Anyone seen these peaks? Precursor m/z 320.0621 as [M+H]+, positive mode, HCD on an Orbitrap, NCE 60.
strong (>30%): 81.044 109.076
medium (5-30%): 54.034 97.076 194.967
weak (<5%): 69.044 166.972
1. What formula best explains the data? C15H14ClN3OS
2. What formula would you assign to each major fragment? 194.967 C9H4ClOS+; 109.076 C6H9N2+; 81.044 C4H5N2+
3. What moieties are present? amide; benzene ring; thiophene; pyrazole; aryl chloride
4. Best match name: 3-chloro-N-[(1-ethyl-1H-pyrazol-4-yl)methyl]-1-benzothiophene-2-carboxamide
5. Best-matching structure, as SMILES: CCn1cc(CNC(=O)c2sc3ccccc3c2Cl)cn1
